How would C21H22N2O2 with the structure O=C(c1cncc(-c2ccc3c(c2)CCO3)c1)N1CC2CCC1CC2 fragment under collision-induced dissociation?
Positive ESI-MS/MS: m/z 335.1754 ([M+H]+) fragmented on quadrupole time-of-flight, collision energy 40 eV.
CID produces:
226.0868 100
335.1763 46
198.0922 13
110.0974 10
171.0809 4
Collision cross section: 191.7
